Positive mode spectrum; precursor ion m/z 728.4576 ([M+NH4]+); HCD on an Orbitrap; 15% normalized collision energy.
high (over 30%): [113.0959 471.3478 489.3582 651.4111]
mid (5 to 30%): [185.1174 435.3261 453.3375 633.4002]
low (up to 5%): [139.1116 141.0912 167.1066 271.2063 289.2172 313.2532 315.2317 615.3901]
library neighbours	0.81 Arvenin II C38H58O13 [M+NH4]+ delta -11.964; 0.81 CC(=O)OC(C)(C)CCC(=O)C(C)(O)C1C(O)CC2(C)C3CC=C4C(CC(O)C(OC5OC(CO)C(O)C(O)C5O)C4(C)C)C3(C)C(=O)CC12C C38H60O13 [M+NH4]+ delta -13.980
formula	C38H62O12
fragments	651.4111 C36H59O10+, 489.3582 C30H49O5+, 113.0959 C7H13O+
class	Steroids and steroid derivatives / Steroidal glycosides
smiles	C1C(OC2OC(CO)C(O)C(O)C2O)C(O)C(C)(C)C2=CCC3C(C)(CCC4(C)C(C(C)(O)C(=O)CCC(C)(C)O)C(OC(C)=O)CC34C)C12
